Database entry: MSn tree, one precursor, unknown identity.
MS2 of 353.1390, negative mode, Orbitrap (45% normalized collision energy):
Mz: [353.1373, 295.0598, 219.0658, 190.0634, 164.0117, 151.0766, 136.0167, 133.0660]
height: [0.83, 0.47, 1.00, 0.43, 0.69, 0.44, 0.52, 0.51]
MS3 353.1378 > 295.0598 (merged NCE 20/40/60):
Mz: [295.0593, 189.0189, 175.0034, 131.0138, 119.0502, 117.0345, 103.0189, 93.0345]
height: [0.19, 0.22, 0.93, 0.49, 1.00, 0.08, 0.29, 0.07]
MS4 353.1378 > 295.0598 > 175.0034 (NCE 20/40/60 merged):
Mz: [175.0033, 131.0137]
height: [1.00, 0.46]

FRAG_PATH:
C21H21O5- -(C4H10)-> C17H11O5- -(C8H8O)-> C9H3O4-
ADDUCT: [M-H]-
FORMULA: C21H22O5
NAME: 5,7-dihydroxy-2-(4-methoxyphenyl)-6-(3-methylbut-2-enyl)-2,3-dihydrochromen-4-one
SMILES: C(Cc1c(O)cc2c(c1O)C(=O)CC(c1ccc(OC)cc1)O2)=C(C)C
